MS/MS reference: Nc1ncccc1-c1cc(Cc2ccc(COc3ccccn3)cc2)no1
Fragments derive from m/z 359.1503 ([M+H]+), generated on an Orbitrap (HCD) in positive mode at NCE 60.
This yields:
68.0493 (9), 80.0493 (12), 93.0446 (24), 96.0443 (7), 103.0542 (8), 104.0620 (35), 107.0603 (32), 121.0396 (100), 130.0652 (12), 135.0553 (33), 146.0476 (8), 163.0504 (8)
